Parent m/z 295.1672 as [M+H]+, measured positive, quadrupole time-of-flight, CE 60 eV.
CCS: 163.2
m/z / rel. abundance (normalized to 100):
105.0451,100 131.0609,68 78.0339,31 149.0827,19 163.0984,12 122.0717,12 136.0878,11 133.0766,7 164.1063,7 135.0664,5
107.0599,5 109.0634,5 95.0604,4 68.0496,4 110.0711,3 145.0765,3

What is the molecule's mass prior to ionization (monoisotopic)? 294.1593
Ion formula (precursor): C16H19N6+
Fragment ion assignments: 163.0984 C8H11N4+; 149.0827 C7H9N4+; 131.0609 C8H7N2+; 122.0717 C6H8N3+; 105.0451 C6H5N2+
Single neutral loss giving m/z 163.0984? C8H8N2
Neutral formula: C16H18N6
Putative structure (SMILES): n1nc2n(c1C1CC1)CCN(Cc1cn3ccccc3n1)C2
